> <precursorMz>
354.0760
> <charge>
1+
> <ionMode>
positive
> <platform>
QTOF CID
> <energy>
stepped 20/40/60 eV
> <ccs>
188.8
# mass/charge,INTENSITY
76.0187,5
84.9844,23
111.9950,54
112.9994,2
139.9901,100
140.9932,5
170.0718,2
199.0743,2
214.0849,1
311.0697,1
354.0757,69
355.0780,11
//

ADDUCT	[M+H]+
FORMULA	C17H12ClN5O2
SMILES	Cc1c[nH]c(=O)n1-c1cccc(-c2noc(-c3ccncc3Cl)n2)c1
